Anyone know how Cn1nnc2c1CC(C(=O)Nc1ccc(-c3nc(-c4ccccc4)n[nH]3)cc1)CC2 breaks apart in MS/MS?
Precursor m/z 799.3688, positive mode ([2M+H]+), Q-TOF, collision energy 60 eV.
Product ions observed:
Abundant: 400.1891 [C22H22N7O+]. Less abundant: 108.0813 372.1839 263.0921 [C15H11N4O+]. Low abundance: 235.0971 [C14H11N4+] 354.1747.
CCS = 275.8
